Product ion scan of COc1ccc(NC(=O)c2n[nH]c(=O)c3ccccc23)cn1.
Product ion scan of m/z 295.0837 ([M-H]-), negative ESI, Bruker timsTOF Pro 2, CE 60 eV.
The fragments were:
[90.0330, 30] C6H4N-; [102.0344, 287]; [108.0327, 107] C5H4N2O-; [117.0347, 134]; [117.0458, 366] C7H5N2-; [127.0310, 128] C8H3N2-; [145.0403, 1000] C8H5N2O-
